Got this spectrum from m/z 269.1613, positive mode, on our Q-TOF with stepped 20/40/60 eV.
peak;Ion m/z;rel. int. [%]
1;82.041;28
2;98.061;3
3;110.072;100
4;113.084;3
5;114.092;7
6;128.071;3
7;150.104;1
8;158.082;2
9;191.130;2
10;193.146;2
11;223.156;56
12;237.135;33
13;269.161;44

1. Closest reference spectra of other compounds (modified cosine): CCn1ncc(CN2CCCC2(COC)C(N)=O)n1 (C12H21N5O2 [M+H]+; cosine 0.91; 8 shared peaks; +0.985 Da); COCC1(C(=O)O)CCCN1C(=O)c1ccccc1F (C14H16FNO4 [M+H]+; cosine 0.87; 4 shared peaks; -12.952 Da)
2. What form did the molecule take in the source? [M+H]+
3. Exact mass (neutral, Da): 268.1535
4. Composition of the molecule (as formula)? C12H20N4O3
5. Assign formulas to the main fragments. 237.135 C11H17N4O2+, 223.156 C11H19N4O+, 110.072 C5H8N3+
6. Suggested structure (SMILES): CCn1ncc(CN2CCCC2(COC)C(=O)O)n1
